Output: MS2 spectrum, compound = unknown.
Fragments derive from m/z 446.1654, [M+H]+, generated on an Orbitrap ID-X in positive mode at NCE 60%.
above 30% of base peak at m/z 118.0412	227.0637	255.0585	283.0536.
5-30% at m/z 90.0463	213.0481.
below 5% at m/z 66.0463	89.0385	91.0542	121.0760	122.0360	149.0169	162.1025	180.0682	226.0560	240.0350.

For [M+H]+ the neutral molecule weighs 446.1654 - 1.0073 = 445.1581.
The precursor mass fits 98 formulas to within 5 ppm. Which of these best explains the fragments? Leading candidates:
C15H23F4N5O6 -0.7 ppm, 100%
C14H24N9O6P -1.3 ppm, 100%
C24H23N5O2S +2.0 ppm, 100%
Tie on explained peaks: C24H23N5O2S vs C15H23F4N5O6. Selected C24H23N5O2S at +2.0 ppm, RDBE 16.
Identify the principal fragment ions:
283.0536 C15H11N2O2S+, loss of C9H13N3
255.0585 C14H11N2OS+, loss of C10H13N3O
227.0637 C13H11N2S+, loss of C11H13N3O2
118.0412 C8H6O+, loss of C16H18N5OS
90.0463 C7H6+, loss of C17H18N5O2S
Structural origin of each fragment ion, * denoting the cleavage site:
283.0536 *C(=O)c1ccc(CN2C(=O)CSc3ncccc32)cc1
255.0585 *c1ccc(CN2C(=O)CSc3ncccc32)cc1
118.0412 *Cc1ccc(C(*)=O)cc1
90.0463 *Cc1ccc(*)cc1
The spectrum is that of 1-({4-[4-(PYRIDIN-2-YL)PIPERAZINE-1-CARBONYL]PHENYL}METHYL)-1H,2H,3H-PYRIDO[2,3-B][1,4]THIAZIN-2-ONE, C24H23N5O2S, SMILES O=C(c1ccc(CN2C(=O)CSc3ncccc32)cc1)N1CCN(c2ccccn2)CC1.
